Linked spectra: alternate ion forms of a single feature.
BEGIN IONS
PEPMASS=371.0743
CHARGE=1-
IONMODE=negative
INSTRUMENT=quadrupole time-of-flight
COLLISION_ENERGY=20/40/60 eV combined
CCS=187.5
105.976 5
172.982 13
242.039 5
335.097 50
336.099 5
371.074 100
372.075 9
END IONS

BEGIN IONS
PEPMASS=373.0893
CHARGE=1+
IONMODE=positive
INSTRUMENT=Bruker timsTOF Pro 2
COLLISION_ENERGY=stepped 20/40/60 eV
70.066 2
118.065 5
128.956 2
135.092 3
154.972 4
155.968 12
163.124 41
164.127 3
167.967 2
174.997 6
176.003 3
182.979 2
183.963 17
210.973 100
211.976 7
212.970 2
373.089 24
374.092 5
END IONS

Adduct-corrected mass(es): 372.0816 from 371.0743 as [M-H]-; 372.0820 from 373.0893 as [M+H]+.
FORMULA: C18H17ClN4OS
FRAGMENTS: from the [M-H]- precursor, 335.097 C18H15N4OS-; 242.039 C12H8N3OS-; 172.982 C8HN2OS-
SMILES: c1cc(Cl)sc1-c1n[nH]cc1C(=O)N1CCC(Nc2ccccc2)C1
